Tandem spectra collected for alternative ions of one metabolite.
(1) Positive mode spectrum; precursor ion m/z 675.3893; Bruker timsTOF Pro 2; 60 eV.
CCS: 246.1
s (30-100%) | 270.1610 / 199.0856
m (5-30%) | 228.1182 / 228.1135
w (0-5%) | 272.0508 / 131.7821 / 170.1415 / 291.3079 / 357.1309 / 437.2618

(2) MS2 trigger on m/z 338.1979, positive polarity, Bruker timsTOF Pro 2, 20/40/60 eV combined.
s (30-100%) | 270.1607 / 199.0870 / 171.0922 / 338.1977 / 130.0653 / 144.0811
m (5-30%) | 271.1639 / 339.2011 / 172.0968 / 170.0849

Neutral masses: 337.1910 from 675.3893 as [2M+H]+, 337.1906 from 338.1979 as [M+H]+.
Question: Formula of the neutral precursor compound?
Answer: C19H23N5O
Question: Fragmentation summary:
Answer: from the [M+H]+ precursor, 270.1607 C16H20N3O+, 199.0870 C12H11N2O+, 171.0922 C11H11N2+, 170.0849 C11H10N2+, 130.0653 C9H8N+
Question: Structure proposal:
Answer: CC(CNC(=O)c1cc(N(C)C)nc2ccccc12)Cn1ccnc1
Question: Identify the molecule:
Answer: 2-(dimethylamino)-N-[3-(1H-imidazol-1-yl)-2-methylpropyl]quinoline-4-carboxamide
